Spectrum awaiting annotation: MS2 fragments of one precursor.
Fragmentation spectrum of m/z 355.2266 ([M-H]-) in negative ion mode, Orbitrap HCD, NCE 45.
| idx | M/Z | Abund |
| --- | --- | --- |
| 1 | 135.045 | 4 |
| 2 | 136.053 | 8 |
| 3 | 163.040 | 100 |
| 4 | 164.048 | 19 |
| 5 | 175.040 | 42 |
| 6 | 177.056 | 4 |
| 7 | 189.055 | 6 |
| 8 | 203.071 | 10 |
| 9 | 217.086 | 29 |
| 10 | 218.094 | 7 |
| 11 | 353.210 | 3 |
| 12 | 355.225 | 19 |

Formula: C23H32O3
Smiles: CC(C)=CCCC(C)=CCCC(C)=CCc1c(O)cc(C)c(C=O)c1O
Name: Ilicicolin B
Reported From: Neonectria coccinea, Nectria selenosporii, among others
